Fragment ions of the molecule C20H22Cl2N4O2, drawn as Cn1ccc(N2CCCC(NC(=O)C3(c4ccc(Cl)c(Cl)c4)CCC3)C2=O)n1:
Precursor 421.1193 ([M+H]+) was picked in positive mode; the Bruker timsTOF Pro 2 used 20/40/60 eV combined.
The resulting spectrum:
**Major (over 30%)** 129.070 [C10H9+],150.103 [C8H12N3+],164.039 [C10H9Cl+],170.977 [C8H5Cl2+],199.008 [C10H9Cl2+],421.120 [C20H23Cl2N4O2+]
**Moderate (5 to 30%)** 163.031 [C10H8Cl+],177.114 [C9H13N4+],195.124 [C9H15N4O+]
